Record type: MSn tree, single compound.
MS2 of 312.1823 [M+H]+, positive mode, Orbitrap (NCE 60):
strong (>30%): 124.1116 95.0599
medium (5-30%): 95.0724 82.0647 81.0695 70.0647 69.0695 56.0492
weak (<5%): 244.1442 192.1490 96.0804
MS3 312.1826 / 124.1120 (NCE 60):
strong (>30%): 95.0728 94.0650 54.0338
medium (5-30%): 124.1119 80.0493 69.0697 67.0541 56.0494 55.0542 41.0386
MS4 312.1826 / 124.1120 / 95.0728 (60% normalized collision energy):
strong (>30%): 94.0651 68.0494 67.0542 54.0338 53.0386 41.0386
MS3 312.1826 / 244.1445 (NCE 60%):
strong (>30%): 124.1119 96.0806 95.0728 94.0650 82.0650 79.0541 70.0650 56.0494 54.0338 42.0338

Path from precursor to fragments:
C17H22N5O+, minus C9H8N4O gives C8H14N+, minus C2H5 gives C6H9N+
C17H22N5O+, minus C3H4N2 gives C14H18N3O+
formula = C17H21N5O
smiles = N#Cc1ccnc(OCC2CCN(CCn3cccn3)CC2)c1
